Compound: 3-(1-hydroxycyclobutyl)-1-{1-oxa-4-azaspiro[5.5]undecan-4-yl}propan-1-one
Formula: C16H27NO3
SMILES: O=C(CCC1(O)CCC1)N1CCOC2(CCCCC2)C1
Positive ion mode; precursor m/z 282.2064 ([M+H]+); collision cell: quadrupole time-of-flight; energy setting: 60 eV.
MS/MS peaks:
low abundance (<5%): 65.039 66.047 82.066 110.097 111.104
less abundant (5-30%): 70.029 74.060 91.055 93.070 156.139
abundant (>30%): 67.055 77.038 79.054 81.070 95.086
CCS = 169.9
